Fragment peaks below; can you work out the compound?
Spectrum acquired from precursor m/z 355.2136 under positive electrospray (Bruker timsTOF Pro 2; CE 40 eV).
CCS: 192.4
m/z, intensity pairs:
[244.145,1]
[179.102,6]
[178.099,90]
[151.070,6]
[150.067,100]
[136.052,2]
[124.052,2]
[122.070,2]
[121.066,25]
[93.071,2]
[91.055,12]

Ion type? [M+H]+. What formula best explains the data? C20H26N4O2. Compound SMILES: COc1ccccc1CN(C(=O)Nc1cc(C2CCC2)nn1C)C1CC1.
